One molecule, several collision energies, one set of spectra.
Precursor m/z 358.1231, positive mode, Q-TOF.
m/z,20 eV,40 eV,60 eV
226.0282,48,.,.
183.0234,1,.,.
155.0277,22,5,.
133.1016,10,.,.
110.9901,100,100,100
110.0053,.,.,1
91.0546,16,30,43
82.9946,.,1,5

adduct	[M+H]+
fragments	226.0282 C8H8N3O3S+, 155.0277 C6H7N2OS+, 91.0546 C7H7+
formula	C18H19N3O3S
smiles	CCCC(NC(=O)Cn1nc(-c2cccs2)oc1=O)c1ccccc1
name	2-[2-oxo-5-(thiophen-2-yl)-2,3-dihydro-1,3,4-oxadiazol-3-yl]-N-(1-phenylbutyl)acetamide
